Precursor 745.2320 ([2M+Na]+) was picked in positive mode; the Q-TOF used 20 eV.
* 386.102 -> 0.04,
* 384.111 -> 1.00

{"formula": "C16H19N5O3S"}
